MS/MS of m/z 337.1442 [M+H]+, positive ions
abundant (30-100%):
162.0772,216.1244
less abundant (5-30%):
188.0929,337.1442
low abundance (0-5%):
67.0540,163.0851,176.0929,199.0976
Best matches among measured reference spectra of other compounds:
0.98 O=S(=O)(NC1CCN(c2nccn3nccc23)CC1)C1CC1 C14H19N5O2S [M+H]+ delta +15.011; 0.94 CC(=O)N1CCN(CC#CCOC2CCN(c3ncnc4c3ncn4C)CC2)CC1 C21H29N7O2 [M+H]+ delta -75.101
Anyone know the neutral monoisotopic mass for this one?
336.1368
Identify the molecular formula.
C14H20N6O2S
Which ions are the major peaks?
216.1244 C11H14N5+; 188.0929 C9H10N5+; 162.0772 C7H8N5+
Can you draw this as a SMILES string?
Cn1ncc2c(N3CCC(NS(=O)(=O)C4CC4)CC3)ncnc21
Instrument:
Orbitrap ID-X
Which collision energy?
45% (normalized)
